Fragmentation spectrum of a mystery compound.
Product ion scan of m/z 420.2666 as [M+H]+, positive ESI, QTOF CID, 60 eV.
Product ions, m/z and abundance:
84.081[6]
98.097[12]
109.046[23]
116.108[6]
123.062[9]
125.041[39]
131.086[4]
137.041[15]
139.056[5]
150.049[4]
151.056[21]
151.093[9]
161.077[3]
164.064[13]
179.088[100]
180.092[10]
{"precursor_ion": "C23H35FN3O3+", "fragments": "179.088 C11H12FO+; 151.056 C9H8FO+; 137.041 C8H6FO+; 125.041 C7H6FO+; 109.046 C7H6F+", "formula": "C23H34FN3O3", "rdbe": "8", "smiles": "CC1(C)CC(NC(=O)N2CCC(OCCN3CCCC3)CC2)c2ccc(F)cc2O1"}
